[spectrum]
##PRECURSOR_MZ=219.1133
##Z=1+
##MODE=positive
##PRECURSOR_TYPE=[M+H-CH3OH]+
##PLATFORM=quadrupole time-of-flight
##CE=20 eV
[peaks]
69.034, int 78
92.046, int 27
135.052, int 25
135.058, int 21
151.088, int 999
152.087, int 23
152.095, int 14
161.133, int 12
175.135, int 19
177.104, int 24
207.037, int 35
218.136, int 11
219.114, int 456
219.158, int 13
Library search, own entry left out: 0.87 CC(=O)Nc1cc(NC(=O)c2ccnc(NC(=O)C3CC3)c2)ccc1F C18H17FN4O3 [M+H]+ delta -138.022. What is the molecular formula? C13H18N2O3. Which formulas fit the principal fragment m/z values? 151.088 C8H11N2O+; 69.034 C4H5O+. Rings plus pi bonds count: 6. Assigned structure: CCC(OC)C(=O)N1CCOc2ncc(C)cc21.
